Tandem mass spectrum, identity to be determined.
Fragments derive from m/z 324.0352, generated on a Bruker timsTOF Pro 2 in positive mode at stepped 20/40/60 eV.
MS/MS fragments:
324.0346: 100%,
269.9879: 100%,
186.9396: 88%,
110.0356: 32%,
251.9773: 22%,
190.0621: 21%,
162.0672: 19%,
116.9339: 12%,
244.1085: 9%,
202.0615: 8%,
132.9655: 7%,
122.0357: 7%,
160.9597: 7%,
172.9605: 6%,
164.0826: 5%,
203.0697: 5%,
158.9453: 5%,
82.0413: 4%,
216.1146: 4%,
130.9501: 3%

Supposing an [M+H]+ ion, M works out to 324.0352 - 1.0073 = 323.0279 Da.
The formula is C13H14BrN3O2 (+3.0 ppm, RDBE 8).
Going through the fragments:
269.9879 C9H9BrN3O2+, loss of C4H6
251.9773 C9H7BrN3O+, loss of C4H8O
190.0621 C9H8N3O2+, loss of C4H7Br
186.9396 C6H4BrO2+, loss of C7H11N3
110.0356 C4H4N3O+, loss of C9H11BrO
Substructure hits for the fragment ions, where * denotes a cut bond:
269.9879 *n1nccc1NC(=O)c1cc(Br)oc1C
190.0621 *c1cc(C(=O)Nc2ccnn2*)c(C)o1
186.9396 *C(=O)c1cc(Br)oc1C
110.0356 *C(=O)Nc1ccnn1*
What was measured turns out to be Cc1oc(Br)cc1C(=O)Nc1ccnn1C1CCC1, i.e. C13H14BrN3O2.
